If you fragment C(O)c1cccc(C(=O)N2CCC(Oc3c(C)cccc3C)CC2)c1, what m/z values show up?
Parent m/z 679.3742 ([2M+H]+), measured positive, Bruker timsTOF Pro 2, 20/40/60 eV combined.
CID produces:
340.1912 ... 1.00 C21H26NO3+, 135.0444 ... 0.35 C8H7O2+, 218.1183 ... 0.19 C13H16NO2+, 89.0395 ... 0.04 C7H5+, 134.0607 ... 0.03 C8H8NO+, 146.0607 ... 0.03 C9H8NO+
Collision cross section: 273.9
